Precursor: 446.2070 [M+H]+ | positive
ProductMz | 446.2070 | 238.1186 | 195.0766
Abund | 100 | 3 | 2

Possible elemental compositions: C18H28F5N3O4 (-0.6 ppm), C26H27N3O4 (-1.0 ppm), C17H33ClFN3O7 (+1.4 ppm); 72 CHNOPSFCl formulas within 5 ppm
Based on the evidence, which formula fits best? C26H27N3O4
What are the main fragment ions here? 238.1186 C11H16N3O3+
Substructures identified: amide; lactam; methoxy; benzene ring; pyridine
Suggested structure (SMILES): COc1cn2c(cc1=O)C(=O)N(CCNC(=O)CC(c1ccccc1)c1ccccc1)CC2
Instrument: Orbitrap ID-X
Collision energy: 20% (normalized)
